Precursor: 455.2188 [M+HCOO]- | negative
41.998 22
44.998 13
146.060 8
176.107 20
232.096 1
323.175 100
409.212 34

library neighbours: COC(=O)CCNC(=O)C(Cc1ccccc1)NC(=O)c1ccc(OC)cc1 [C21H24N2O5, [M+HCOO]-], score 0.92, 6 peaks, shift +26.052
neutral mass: 410.2206
candidate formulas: C24H30N2O4 (+0.1 ppm), C22H32F2N2OS (+0.6 ppm), C19H31ClN6O2 (+2.2 ppm); 39 CHNOPSFCl formulas within 5 ppm
formula: C24H30N2O4
neutral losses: CH2O2 (formic acid from the adduct) to 409.212
rdbe: 11
smiles: COC(=O)CCNC(=O)C(Cc1ccccc1)NC(=O)c1ccc(C(C)(C)C)cc1
instrument: Orbitrap ID-X
collision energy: stepped or merged NCE 15/20/60
